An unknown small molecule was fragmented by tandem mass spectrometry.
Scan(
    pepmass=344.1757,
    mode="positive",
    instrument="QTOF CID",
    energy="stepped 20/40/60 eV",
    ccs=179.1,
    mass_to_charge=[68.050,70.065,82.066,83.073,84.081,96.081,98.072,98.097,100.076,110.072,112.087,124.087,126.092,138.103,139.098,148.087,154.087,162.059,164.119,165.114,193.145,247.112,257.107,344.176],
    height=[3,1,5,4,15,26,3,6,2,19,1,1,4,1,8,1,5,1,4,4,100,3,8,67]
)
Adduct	[M+H]+
Precursor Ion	C14H26N5O3S+
Formula	C14H25N5O3S
Groups	tertiary amine, sulfonamide, piperidine, morpholine
Smiles	CCc1nc(CN2CCCC(S(=O)(=O)N3CCOCC3)C2)n[nH]1
